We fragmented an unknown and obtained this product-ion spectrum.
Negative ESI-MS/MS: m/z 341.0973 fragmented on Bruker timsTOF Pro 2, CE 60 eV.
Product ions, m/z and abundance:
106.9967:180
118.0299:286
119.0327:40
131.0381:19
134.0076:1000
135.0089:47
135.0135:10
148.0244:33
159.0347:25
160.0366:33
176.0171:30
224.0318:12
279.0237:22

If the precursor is [M-H]-, then M = 341.0973 + 1.0073 = 342.1046 Da.
Mass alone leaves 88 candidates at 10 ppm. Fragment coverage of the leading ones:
C9H20FN6O3PS +1.9 ppm, 98%
C18H18N2O3S +2.2 ppm, 98%
C10H14N8O6 +2.8 ppm, 98%
C14H17F2N4O2P -3.3 ppm, 98%
Equally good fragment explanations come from C18H18N2O3S and C10H14N8O6. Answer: C18H18N2O3S, with +2.2 ppm error and RDBE 11.
Formulas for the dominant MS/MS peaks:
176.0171 C9H6NOS-, loss of C9H11NO2
134.0076 C7H4NS-, loss of C11H13NO3
Substructures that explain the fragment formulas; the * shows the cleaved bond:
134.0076 *c1ccc2ncsc2c1
This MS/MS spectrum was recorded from COCC(NC(=O)c1ccc2ncsc2c1)c1cccc(OC)c1, which has the formula C18H18N2O3S.
